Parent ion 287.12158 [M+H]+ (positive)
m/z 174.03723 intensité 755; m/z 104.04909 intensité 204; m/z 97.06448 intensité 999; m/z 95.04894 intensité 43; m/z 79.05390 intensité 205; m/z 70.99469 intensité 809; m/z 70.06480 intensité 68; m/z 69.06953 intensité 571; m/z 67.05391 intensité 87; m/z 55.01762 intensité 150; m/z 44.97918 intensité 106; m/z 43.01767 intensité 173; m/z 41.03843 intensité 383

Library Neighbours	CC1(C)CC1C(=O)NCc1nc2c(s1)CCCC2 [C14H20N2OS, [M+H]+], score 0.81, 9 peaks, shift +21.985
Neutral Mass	286.1140
Formula	C16H18N2OS
Smiles	CC1(C)CC1C(=O)NCc1csc(-c2ccccc2)n1
Instrument	Orbitrap ID-X
Collision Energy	60% (normalized)
